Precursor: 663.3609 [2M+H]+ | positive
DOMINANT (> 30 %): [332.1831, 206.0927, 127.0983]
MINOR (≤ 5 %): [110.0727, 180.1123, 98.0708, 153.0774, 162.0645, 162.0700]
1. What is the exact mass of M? 331.1757
2. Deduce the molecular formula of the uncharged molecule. C15H21N7O2
3. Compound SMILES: CCn1cnnc1CNC(=O)Nc1ccc(N2CCOCC2)nc1
4. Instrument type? Bruker timsTOF Pro 2
5. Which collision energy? stepped 20/40/60 eV
6. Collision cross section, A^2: 249.1
